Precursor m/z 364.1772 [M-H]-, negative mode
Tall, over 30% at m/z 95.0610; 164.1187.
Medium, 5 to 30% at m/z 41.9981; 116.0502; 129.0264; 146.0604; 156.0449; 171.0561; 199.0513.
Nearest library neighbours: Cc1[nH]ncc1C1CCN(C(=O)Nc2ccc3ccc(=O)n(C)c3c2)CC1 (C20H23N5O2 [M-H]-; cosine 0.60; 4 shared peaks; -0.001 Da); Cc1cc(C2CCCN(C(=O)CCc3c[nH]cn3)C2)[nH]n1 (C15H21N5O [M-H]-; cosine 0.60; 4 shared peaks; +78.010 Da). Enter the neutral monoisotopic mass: 365.1852. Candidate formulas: C12H24F5N5O2 (-1.5 ppm), C19H27NO6 (+1.7 ppm), C20H23N5O2 (-1.9 ppm), C14H28ClN5O4 (+4.1 ppm), C13H28N5O5P (+4.6 ppm); 21 CHNOPSFCl formulas within 5 ppm. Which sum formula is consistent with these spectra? C20H23N5O2. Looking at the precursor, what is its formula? C20H22N5O2-. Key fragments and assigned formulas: 164.1187 C9H14N3-, 156.0449 C10H6NO-, 116.0502 C8H6N-, 95.0610 C5H7N2-, 41.9981 CNO-. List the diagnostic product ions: 41.9981 = cyanate. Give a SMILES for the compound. Cc1cc(C2CCCN(C(=O)Cn3cc(C(N)=O)c4ccccc43)C2)n[nH]1. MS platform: Orbitrap ID-X. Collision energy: NCE 60.
